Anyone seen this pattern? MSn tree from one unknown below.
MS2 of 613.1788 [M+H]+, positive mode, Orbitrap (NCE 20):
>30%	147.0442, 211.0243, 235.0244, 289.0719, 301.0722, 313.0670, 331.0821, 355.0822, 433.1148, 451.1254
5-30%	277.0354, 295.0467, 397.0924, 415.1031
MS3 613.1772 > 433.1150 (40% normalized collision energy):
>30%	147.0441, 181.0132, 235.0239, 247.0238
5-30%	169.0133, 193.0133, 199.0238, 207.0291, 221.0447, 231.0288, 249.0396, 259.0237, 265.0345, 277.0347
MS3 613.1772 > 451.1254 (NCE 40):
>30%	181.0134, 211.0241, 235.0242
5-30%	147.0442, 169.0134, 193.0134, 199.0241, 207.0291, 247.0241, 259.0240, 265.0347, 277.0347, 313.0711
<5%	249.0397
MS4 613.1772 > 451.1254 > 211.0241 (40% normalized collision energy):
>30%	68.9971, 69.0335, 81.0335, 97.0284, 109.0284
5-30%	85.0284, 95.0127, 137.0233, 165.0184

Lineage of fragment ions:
C27H33O16+ -(C6H12O6)-> C21H21O10+
C27H33O16+ -(C6H10O5)-> C21H23O11+ -(C12H16O5)-> C9H7O6+
FORMULA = C27H32O16
NP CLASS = Shikimates and Phenylpropanoids; Flavonoids
SMILES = C1(=O)C(C2OC(CO)C(O)C(O)C2O)=C(O)C(=C(O)C=Cc2ccc(O)cc2)C(=O)C1(O)C1OC(CO)C(O)C(O)C1O
NAME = Hydroxysafflor Yellow A
REPORTED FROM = Carthamus tinctorius
